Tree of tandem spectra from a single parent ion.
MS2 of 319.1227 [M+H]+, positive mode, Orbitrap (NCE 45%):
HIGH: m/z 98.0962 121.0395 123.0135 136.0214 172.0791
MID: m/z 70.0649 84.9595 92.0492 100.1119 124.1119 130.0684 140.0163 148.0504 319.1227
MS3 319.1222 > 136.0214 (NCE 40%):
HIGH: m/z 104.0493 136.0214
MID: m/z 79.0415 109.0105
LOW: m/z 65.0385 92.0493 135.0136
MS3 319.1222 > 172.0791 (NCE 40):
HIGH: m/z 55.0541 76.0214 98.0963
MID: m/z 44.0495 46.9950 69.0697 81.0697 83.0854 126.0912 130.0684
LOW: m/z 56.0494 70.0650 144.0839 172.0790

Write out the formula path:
C15H19N4O2S+ -(C7H5N3O)-> C8H14NOS+
FORMULA	C15H18N4O2S
SMILES	O=C(CSc1nnc(-c2ccncc2)o1)N1CCCCCC1
